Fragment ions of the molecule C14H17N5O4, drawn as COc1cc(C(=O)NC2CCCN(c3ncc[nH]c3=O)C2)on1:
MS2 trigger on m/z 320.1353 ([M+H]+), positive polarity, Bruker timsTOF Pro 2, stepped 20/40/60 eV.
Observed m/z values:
- WEAK: 69.0449 [C3H5N2+],70.0288 [C3H4NO+],80.0498 [C5H6N+],82.0652 [C5H8N+],95.0244 [C4H3N2O+],95.0608 [C5H7N2+],112.0511 [C4H6N3O+],122.0705 [C6H8N3+],123.0558 [C6H7N2O+],137.0716 [C7H9N2O+],149.0717 [C8H9N2O+],161.0722 [C9H9N2O+]
- MEDIUM: 97.0400 [C4H5N2O+],126.0192 [C5H4NO3+],136.0511 [C6H6N3O+],209.0930 [C10H13N2O3+]
- STRONG: 124.0511 [C5H6N3O+],150.0670 [C7H8N3O+],178.0984 [C9H12N3O+],320.1365 [C14H18N5O4+]
CCS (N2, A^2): 173.8
